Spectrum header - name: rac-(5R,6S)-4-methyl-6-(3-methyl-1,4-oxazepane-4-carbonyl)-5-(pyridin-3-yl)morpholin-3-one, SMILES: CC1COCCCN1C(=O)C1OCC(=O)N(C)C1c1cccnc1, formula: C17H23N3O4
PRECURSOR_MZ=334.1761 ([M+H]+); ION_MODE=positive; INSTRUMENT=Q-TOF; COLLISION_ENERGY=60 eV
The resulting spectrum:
**MEDIUM (5–30 %)** 78.034 80.050 106.066 116.050 120.045 131.061 132.045 132.068 134.061 145.077 146.083 191.083
**STRONG (> 30 %)** 92.050 104.050 118.053 119.061 121.077 133.077 135.093 161.072
